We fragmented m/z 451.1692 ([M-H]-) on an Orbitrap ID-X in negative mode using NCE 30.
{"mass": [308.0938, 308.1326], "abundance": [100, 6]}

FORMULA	C26H21FN6O
PRECURSOR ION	C26H20FN6O-
FRAGMENTS	308.1326 C17H15FN5-
CLASS	Azoles / Pyrazoles
SMILES	CCc1nn2c(nnc3c(=O)n(CCc4c[nH]c5ccccc45)ccc32)c1-c1ccc(F)cc1
NAME	2-ethyl-3-(4-fluorophenyl)-7-[2-(1H-indol-3-yl)ethyl]pyrazolo[5,1-c]pyrido[4,3-e][1,2,4]triazin-6(7H)-one
